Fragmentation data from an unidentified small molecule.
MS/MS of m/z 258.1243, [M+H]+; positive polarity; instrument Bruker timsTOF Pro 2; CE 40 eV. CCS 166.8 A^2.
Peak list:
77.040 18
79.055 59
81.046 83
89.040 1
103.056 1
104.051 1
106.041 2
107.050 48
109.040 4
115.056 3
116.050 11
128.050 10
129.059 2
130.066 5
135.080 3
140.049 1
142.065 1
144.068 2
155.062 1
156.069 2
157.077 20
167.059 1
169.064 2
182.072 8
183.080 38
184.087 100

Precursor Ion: C14H16N3O2+
Formula: C14H15N3O2
Rdbe: 9
Smiles: CCOC(C(=O)Nc1cnccn1)c1ccccc1
